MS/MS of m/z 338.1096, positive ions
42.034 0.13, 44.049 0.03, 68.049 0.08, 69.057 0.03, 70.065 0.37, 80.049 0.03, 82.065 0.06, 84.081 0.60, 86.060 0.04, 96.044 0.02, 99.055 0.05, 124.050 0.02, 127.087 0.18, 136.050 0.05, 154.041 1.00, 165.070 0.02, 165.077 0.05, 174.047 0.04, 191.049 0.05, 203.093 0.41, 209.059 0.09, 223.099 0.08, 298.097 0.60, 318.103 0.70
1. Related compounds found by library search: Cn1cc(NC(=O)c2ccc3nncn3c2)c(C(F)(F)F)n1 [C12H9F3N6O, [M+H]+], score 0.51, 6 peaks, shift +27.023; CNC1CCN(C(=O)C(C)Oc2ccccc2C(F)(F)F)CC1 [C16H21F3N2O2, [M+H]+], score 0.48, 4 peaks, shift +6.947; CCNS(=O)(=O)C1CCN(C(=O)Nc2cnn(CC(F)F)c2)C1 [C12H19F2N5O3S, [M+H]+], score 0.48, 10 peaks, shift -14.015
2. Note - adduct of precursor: [M+H]+
3. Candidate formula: C11H17F2N5O3S
4. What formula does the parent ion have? C11H18F2N5O3S+
5. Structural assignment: N1(C(=O)Nc2cnn(C)c2C(F)F)CCC(S(=O)(=O)NC)C1
6. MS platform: Orbitrap ID-X
7. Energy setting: stepped or merged NCE 20/30/60
